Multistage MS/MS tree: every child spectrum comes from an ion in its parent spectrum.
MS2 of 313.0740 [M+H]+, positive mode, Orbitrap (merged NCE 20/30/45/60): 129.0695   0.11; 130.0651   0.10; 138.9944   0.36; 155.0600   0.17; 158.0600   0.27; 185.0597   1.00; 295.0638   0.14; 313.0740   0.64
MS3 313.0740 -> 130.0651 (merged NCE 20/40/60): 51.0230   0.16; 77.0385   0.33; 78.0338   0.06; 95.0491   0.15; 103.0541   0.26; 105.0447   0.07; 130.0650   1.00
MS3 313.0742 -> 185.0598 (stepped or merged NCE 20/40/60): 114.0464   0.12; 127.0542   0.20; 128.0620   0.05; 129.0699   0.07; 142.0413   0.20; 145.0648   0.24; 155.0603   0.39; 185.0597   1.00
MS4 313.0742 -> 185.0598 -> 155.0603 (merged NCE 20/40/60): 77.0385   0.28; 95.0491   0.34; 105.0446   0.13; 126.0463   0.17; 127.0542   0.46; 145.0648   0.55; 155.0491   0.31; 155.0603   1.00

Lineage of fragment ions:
C17H14ClN2O2+ -(C5H5ClN2)-> C12H9O2+
Molecular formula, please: C17H13ClN2O2. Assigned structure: O=C(Nc1ccc(Cl)cn1)c1cc2ccccc2cc1OC.
